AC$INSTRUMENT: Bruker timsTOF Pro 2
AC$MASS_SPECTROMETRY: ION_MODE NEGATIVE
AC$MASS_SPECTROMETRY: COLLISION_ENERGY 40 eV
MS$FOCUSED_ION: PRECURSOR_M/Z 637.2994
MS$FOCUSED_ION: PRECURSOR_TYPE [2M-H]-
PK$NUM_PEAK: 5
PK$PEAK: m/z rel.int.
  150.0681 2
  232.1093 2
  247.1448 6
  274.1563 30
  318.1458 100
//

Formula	C16H21N3O4
Groups	carboxylic acid, amide, furan, pyrazole
Smiles	CCc1cc(C(=O)Nc2cnn(C(C)(C)C(=O)O)c2)oc1CC
